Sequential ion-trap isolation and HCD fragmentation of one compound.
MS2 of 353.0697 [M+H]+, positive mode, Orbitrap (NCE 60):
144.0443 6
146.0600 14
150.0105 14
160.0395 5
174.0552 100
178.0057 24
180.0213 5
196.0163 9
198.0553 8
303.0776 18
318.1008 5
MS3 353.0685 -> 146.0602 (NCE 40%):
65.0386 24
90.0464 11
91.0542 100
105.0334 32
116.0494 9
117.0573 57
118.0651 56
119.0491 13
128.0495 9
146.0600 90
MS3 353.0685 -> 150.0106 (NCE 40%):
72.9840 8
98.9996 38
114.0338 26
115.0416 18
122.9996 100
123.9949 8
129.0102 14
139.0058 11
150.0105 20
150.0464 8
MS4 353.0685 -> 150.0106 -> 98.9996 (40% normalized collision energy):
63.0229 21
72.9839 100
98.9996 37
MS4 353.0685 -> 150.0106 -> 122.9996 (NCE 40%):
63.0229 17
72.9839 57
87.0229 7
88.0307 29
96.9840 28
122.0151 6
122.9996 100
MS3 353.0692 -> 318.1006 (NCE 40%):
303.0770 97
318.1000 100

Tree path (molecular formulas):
C19H14ClN2O3+ -(C10H6ClNO2)-> C9H8NO+
C19H14ClN2O3+ -(C11H9NO3)-> C8H5ClN+ -(C3HN)-> C5H4Cl+
C19H14ClN2O3+ -(C11H9NO3)-> C8H5ClN+ -(CHN)-> C7H4Cl+
C19H14ClN2O3+ -(Cl)-> C19H14N2O3+
Formula	C19H13ClN2O3
Smiles	Cn1c2c(c3cc(O)ccc31)C(=O)C(Nc1ccc(Cl)cc1)=CC2=O
Name	Antifungal agent 1
